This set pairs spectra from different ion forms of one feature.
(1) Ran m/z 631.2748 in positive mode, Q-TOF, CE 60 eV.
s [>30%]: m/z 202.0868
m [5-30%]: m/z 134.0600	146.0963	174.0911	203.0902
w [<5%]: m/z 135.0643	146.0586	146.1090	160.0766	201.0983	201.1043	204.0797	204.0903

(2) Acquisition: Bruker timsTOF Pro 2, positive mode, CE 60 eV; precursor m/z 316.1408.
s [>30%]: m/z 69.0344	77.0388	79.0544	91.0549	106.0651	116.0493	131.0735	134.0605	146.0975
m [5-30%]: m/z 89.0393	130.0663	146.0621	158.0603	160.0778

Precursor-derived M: 315.1338 from 631.2748 as [2M+H]+; 315.1335 from 316.1408 as [M+H]+.
Candidate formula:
C15H17N5O3
Assign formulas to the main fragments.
from the [2M+H]+ precursor, 202.0868 C12H12NO2+; 174.0911 C11H12NO+; 146.0963 C10H12N+; 134.0600 C8H8NO+
Propose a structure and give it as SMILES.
CN(C(=O)C1CC1)c1ccccc1C(=O)NCc1n[nH]c(=O)[nH]1
